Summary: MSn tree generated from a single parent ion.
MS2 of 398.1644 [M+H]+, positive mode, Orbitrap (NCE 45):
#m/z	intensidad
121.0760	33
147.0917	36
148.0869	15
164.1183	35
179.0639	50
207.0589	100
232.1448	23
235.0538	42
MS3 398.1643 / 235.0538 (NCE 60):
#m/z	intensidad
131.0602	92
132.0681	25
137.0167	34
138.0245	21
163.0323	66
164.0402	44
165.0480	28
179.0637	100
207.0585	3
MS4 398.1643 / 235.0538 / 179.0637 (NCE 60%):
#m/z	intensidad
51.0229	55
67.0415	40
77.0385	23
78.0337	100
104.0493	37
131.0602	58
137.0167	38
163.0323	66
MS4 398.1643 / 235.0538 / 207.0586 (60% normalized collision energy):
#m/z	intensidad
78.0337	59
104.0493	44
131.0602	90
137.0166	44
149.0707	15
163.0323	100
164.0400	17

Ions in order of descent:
C20H24N5O2S+, minus C9H13N3 gives C11H11N2O2S+, minus C2O2 gives C9H11N2S+
C20H24N5O2S+, minus C9H13N3 gives C11H11N2O2S+, minus CO gives C10H11N2OS+
Give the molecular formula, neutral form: C20H23N5O2S
Can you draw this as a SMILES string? O=C(CCCN1C(=O)CSc2ncccc21)N1CCN(c2ccccn2)CC1
Name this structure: 1-{4-OXO-4-[4-(PYRIDIN-2-YL)PIPERAZIN-1-YL]BUTYL}-1H,2H,3H-PYRIDO[2,3-B][1,4]THIAZIN-2-ONE
